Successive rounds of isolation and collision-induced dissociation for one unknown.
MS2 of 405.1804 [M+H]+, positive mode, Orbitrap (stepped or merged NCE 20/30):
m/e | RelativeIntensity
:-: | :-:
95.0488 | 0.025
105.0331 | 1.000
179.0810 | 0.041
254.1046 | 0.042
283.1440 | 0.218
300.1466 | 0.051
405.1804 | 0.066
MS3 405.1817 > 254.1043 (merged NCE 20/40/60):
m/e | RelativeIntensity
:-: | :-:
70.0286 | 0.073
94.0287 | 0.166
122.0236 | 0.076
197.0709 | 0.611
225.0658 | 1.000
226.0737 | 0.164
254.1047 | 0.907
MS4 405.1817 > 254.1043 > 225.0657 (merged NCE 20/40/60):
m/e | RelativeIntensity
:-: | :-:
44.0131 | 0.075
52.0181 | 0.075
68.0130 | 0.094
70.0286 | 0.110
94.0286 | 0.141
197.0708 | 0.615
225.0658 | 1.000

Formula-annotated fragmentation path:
C24H25N2O4+ -(C9H11O2)-> C15H14N2O2+ -(C2H5)-> C13H9N2O2+
What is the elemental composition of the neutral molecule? C24H24N2O4. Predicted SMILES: CCOc1cc(NC(=O)c2ccccc2)c(OCC)cc1NC(=O)c1ccccc1.
